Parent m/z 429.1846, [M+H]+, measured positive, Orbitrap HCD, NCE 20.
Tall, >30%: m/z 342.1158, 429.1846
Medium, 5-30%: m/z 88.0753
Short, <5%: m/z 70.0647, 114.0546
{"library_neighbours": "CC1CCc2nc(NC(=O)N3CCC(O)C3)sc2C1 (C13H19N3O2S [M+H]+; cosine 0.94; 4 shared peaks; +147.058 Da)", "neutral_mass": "428.1772", "formula": "C21H22F2N6O2", "fragments": "342.1158 C17H14F2N5O+, 88.0753 C4H10NO+", "class": "Phenylpyrrolidines", "smiles": "c1cn2ncc(NC(=O)N3CCC(O)C3)c2nc1N1CCCC1c1cc(F)ccc1F", "name": "Larotrectinib"}
